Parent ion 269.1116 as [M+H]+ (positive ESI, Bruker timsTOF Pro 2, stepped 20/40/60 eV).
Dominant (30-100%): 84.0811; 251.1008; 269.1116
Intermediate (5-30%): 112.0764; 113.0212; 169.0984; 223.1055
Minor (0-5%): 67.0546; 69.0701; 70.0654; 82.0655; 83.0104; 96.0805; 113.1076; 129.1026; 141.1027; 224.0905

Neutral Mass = 268.1035
Fragments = 251.1008 C10H14F3N2O2+, 223.1055 C9H14F3N2O+, 113.0212 C3H4F3O+, 112.0764 C6H10NO+, 84.0811 C5H10N+
Neutral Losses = H2O (water) to 251.1008
Formula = C10H15F3N2O3
Smiles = O=C(COCC(F)(F)F)NC1CCCCNC1=O
